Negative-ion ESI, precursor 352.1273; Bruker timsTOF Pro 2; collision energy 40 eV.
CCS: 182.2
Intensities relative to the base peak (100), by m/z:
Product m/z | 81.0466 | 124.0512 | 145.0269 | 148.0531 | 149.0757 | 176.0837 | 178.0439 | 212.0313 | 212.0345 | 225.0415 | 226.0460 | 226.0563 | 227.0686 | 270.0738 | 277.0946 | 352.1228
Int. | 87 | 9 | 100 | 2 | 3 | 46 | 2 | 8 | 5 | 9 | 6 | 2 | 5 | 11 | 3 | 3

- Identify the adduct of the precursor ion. [M-H]-
- Write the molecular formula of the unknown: C17H18F3N3O2
- Anyone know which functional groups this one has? amide, benzene ring, pyrazole, trifluoromethyl
- SMILES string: Cn1cc(C(=O)NC2(c3cccc(C(F)(F)F)c3)CCOCC2)cn1
- What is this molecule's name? 1-methyl-N-{4-[3-(trifluoromethyl)phenyl]oxan-4-yl}-1H-pyrazole-4-carboxamide
